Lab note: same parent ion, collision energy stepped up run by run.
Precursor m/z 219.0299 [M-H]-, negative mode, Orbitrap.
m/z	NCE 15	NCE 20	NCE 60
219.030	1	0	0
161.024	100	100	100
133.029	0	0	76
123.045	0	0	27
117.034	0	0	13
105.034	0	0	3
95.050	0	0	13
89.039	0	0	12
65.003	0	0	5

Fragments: 161.024 C9H5O3-; 133.029 C8H5O2-; 117.034 C8H5O-
Formula: C11H8O5
Smiles: c1cc(=O)oc2cc(OCC(=O)O)ccc12
